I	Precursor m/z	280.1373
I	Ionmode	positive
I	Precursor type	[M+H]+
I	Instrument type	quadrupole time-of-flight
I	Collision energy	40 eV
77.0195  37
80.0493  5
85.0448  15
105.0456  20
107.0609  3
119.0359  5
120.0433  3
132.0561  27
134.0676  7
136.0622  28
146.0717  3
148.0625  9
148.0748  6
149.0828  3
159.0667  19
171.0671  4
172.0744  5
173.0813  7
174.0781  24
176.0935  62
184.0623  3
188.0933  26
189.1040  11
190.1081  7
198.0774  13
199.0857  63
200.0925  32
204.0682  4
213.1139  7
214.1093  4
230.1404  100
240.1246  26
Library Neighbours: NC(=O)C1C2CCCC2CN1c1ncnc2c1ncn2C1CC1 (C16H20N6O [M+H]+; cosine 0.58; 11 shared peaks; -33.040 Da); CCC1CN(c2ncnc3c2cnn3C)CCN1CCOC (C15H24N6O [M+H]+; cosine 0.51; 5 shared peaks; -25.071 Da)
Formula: C13H15F2N5
Fragments: 240.1246 C13H14N5+, 230.1404 C12H16N5+, 200.0925 C10H10N5+, 199.0857 C10H9N5+, 188.0933 C9H10N5+, 176.0935 C8H10N5+, 136.0622 C5H6N5+, 77.0195 C3H3F2+
Smiles: CC1(CNc2ncnc3c2ncn3C2CC2)CC1(F)F
